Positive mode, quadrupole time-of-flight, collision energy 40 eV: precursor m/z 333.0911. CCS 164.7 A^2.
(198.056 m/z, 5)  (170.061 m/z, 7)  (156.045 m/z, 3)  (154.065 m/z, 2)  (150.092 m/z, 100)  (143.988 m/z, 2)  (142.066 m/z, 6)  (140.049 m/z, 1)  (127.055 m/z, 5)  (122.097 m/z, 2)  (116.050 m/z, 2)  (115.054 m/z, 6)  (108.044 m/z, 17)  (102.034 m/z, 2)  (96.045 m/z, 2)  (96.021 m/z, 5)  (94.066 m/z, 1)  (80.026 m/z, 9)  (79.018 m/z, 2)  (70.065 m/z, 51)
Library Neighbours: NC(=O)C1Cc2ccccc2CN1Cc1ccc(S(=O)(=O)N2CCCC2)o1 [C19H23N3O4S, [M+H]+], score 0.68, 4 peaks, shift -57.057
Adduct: [M+H]+
Candidate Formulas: C16H16N2O4S (+2.2 ppm), C11H14ClF5N4 (+3.3 ppm), C12H18ClN4O3P (+10.0 ppm); 88 CHNOPSFCl formulas within 10 ppm
Formula: C16H16N2O4S
Fragments: 198.056 C12H8NO2+; 170.061 C11H8NO+; 96.021 C5H4O2+; 80.026 C5H4O+; 70.065 C4H8N+
Rdbe: 10
Smiles: N#Cc1cccc(OCc2ccc(S(=O)(=O)N3CCCC3)o2)c1
